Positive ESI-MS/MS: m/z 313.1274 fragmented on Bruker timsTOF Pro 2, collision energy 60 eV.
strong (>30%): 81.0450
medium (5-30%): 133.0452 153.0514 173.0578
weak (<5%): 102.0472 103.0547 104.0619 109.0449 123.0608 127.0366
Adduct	[M+H]+
Neutral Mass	312.1198
Precursor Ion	C14H16F3N4O+
Fragments	173.0578 C9H8F3+; 153.0514 C9H7F2+; 133.0452 C9H6F+; 123.0608 C8H8F+; 81.0450 C4H5N2+
Formula	C14H15F3N4O
Name	1-{[2-methyl-4-(trifluoromethyl)phenyl]methyl}-3-[(1H-pyrazol-3-yl)methyl]urea
Smiles	Cc1cc(C(F)(F)F)ccc1CNC(=O)NCc1cc[nH]n1
